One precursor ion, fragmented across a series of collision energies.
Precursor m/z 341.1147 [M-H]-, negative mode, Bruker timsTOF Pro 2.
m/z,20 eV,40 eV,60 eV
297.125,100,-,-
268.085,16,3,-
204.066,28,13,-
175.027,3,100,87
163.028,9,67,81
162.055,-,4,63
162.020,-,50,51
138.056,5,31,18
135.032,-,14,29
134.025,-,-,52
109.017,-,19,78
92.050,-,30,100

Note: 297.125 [C17H17N2O3-] is the top peak at low CE, replaced by 92.050 [C6H6N-] once the energy is high.
Fragments	297.125 C17H17N2O3-; 268.085 C15H12N2O3-; 204.066 C11H10NO3-; 175.027 C9H5NO3-; 163.028 C8H5NO3-; 162.055 C9H8NO2-; 162.020 C8H4NO3-; 138.056 C7H8NO2-
Formula	C18H18N2O5
Smiles	CCN(C(=O)c1ccc(C(=O)O)o1)C1CCN(c2ccccc2)C1=O
